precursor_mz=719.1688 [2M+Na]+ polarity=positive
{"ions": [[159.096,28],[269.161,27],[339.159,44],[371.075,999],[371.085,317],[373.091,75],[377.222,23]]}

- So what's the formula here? C15H16N4O4S
- Which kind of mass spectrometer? Bruker timsTOF Pro 2
- Which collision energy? 60 eV
- CCS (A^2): 263.9
